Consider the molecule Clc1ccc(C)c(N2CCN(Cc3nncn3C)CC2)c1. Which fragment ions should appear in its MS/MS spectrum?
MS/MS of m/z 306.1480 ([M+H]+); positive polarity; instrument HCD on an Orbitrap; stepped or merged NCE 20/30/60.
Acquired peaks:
42.0338 ... 5 <C2H4N+>
70.0649 ... 38 <C4H8N+>
117.0572 ... 3 <C8H7N+>
144.0807 ... 6 <C10H10N+>
145.0885 ... 11 <C10H11N+>
152.0261 ... 3 <C8H7ClN+>
180.0574 ... 18 <C10H11ClN+>
208.0763 ... 11 <C11H13ClN2+>
223.0995 ... 100 <C12H16ClN2+>
306.1479 ... 9 <C15H21ClN5+>
